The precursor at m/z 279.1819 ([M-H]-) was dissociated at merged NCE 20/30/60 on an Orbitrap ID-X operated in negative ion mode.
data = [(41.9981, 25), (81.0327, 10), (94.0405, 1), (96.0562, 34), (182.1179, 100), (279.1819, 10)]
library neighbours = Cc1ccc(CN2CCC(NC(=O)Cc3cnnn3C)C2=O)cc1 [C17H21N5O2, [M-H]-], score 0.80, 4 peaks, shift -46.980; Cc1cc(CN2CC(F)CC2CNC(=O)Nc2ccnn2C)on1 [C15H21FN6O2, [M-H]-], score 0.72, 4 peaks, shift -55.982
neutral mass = 280.1899
formula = C14H24N4O2
fragments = 182.1179 C10H16NO2-, 96.0562 C4H6N3-, 41.9981 CNO-
diagnostic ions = 41.9981 = cyanate
rdbe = 5
smiles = C1CCC(C(C)(CO)NC(=O)Nc2ccnn2C)CC1
